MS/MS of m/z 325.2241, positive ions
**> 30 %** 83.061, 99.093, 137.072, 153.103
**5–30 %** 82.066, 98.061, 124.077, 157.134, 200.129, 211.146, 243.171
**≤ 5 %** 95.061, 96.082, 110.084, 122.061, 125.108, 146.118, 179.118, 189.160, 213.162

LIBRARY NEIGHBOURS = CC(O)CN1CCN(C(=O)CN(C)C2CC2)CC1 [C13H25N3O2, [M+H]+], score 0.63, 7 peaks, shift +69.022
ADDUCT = [M+H]+
FORMULA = C16H28N4O3
FRAGMENTS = 153.103 C8H13N2O+, 137.072 C7H9N2O+, 83.061 C4H7N2+
GROUPS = amide, methoxy, tertiary amine, piperazine, pyrazole
SMILES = c1c(C)cnn1CCC(=O)N1CCN(C(COC)COC)CC1
INSTRUMENT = Bruker timsTOF Pro 2
COLLISION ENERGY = 40 eV
CCS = 176.2
